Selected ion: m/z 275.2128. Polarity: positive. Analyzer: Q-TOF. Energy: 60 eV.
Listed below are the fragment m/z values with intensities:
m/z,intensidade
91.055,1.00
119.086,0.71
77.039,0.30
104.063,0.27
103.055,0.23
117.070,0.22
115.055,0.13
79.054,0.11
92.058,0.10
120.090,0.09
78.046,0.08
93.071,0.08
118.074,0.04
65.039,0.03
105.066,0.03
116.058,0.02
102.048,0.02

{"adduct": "[M+H]+", "formula": "C17H26N2O", "smiles": "Cc1cccc(CNCC2CCC(C(N)=O)CC2)c1C"}
